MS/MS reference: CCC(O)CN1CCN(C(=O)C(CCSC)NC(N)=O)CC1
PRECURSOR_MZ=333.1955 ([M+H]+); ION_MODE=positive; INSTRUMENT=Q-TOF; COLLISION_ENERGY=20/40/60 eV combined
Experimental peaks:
large (> 30 %): [159.150 [C8H19N2O+], 290.191 [C13H28N3O2S+], 333.197 [C14H29N4O3S+]]
medium (5–30 %): [104.053 [C4H10NS+], 141.139 [C8H17N2+], 147.059 [C5H11N2OS+], 316.171 [C14H26N3O3S+]]
small (≤ 5 %): [70.065 [C4H8N+], 98.097 [C6H12N+], 99.091 [C5H11N2+], 112.113 [C7H14N+], 175.055]
CCS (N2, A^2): 177.4
